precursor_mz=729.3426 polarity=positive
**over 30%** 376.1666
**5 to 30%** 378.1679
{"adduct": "[2M+Na]+", "neutral_mass": "353.1773", "formula": "C17H27N3O3S", "fragments": "376.1666 C17H27N3NaO3S+", "instrument": "Bruker timsTOF Pro 2", "collision_energy": "stepped 20/40/60 eV", "ccs": "257.2"}
